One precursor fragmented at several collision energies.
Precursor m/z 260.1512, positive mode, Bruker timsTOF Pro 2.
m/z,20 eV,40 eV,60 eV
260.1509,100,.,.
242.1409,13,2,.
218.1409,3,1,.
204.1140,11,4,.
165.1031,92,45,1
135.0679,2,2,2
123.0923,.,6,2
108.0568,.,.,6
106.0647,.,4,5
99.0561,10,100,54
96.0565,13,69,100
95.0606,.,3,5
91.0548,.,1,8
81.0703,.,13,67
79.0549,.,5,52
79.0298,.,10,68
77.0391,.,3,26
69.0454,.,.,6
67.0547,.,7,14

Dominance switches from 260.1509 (C13H18N5O+) to 96.0565 (C4H6N3+) across the collision energy range.
1. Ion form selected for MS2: [M+H]+
2. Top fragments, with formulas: 242.1409 C13H16N5+; 165.1031 C9H13N2O+; 99.0561 C4H7N2O+; 96.0565 C4H6N3+; 81.0703 C6H9+; 79.0549 C6H7+; 79.0298 C4H3N2+; 77.0391 C6H5+
3. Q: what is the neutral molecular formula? C13H17N5O
4. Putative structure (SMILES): Cc1nnc(CC2CCC(Nc3cnccn3)C2)o1
